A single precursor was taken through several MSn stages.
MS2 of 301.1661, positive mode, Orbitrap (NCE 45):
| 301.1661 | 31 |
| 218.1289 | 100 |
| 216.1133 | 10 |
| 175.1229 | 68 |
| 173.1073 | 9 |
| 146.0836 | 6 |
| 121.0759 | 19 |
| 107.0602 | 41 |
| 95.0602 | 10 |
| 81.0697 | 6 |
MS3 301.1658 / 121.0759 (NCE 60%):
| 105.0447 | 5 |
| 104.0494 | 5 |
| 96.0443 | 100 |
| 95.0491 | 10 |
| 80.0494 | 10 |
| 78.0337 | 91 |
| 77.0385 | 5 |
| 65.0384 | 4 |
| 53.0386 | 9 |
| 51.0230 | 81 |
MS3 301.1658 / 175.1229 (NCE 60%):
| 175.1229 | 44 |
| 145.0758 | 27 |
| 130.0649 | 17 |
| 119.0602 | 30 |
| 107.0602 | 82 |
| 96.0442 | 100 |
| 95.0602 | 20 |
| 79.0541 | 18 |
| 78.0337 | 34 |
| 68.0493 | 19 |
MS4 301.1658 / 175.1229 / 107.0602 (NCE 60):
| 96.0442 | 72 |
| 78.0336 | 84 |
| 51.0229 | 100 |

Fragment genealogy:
C16H21N4O2+, minus C9H12N2O2 gives C7H9N2+
C16H21N4O2+, minus C5H6N2O2 gives C11H15N2+, minus C5H8 gives C6H7N2+
1. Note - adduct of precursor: [M+H]+
2. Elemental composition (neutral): C16H20N4O2
3. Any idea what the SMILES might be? Cc1cc(C(=O)NCC2CCN(c3ccccn3)CC2)no1
